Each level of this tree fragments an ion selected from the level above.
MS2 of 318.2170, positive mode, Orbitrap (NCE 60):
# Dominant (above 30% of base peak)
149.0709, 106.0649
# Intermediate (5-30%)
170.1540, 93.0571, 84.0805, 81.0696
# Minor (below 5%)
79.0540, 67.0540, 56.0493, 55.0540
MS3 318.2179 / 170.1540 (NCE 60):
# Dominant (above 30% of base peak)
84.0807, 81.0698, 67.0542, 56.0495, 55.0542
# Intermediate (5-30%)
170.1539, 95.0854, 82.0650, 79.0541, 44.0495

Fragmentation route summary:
C18H28N3O2+, minus C8H8N2O gives C10H20NO+
Question: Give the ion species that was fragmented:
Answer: [M+H]+
Question: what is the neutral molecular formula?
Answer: C18H27N3O2
Question: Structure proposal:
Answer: O=C(NCCc1cccnc1)N1CCC(C2CCOCC2)CC1
